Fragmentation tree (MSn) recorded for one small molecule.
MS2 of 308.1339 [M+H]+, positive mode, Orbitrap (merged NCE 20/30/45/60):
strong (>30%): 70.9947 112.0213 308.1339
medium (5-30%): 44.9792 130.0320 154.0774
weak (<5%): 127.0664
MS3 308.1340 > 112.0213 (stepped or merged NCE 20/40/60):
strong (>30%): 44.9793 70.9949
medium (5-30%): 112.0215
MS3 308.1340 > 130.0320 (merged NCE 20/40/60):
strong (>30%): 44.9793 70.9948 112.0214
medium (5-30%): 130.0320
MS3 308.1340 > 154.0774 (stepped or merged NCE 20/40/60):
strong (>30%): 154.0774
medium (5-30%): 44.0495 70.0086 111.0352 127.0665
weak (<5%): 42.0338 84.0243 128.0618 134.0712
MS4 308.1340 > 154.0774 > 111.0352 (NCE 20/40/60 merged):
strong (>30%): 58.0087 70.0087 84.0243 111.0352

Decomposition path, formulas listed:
C14H19FN5S+ -(C9H13FN4)-> C5H6NS+
C14H19FN5S+ -(C7H10N2S)-> C7H9FN3+ -(C2H5N)-> C5H4FN2+
Based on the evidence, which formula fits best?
C14H18FN5S
Connectivity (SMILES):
c1sc(C)nc1CN1CCN(c2ncnc(C)c2F)CC1
